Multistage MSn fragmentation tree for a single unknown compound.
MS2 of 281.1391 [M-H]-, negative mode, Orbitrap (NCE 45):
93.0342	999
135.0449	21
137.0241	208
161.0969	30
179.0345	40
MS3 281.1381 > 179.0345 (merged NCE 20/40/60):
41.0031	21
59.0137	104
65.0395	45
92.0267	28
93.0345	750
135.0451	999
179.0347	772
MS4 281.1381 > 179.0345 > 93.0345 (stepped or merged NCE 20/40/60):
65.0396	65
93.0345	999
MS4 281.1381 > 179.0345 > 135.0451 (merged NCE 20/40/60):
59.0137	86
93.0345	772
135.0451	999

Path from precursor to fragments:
C15H21O5- -(C6H14O)-> C9H7O4- -(C3H2O3)-> C6H5O-
C15H21O5- -(C6H14O)-> C9H7O4- -(CO2)-> C8H7O2-
{"formula": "C15H22O5", "smiles": "CC(C)(O)CCCC(C)(O)c1ccc(C(=O)O)cc1O", "name": "Hydroxysydonic acid"}
